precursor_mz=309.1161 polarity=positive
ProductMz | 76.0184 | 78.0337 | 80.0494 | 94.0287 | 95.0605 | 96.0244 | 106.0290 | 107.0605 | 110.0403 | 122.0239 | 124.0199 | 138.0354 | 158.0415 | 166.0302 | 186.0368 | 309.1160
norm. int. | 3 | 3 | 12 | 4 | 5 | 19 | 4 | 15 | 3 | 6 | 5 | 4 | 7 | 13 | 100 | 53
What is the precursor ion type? [M+H]+. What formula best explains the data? C14H14F2N4O2. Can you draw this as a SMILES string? O=C(c1cccnc1OCC(F)F)N1CCc2[nH]ncc2C1. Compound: 2-(2,2-difluoroethoxy)-3-{1H,4H,5H,6H,7H-pyrazolo[4,3-c]pyridine-5-carbonyl}pyridine. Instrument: Bruker timsTOF Pro 2. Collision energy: stepped 20/40/60 eV. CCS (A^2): 165.7.
